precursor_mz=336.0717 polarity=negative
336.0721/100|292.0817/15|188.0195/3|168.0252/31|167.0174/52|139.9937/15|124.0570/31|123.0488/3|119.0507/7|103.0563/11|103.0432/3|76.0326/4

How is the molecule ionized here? [M-H]-
Monoisotopic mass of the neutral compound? 337.0784
Formulas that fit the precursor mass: C10H15F4NO7 (+1.5 ppm), C16H16FNO4S (+1.7 ppm), C14H19ClF2NO2P (-6.0 ppm); 84 CHNOPSFCl formulas within 10 ppm
What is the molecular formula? C16H16FNO4S
Can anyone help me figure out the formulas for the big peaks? 292.0817 C15H15FNO2S-; 188.0195 C7H7FNO2S-; 167.0174 C8H7O2S-; 139.9937 C6H4O2S-; 124.0570 C7H7FN-; 119.0507 C8H7O-
Output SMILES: C(CC(=O)O)c1ccc(S(=O)(=O)Nc2cc(C)ccc2F)cc1
Instrument: Bruker timsTOF Pro 2
Collision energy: 20/40/60 eV combined
CCS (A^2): 179.4
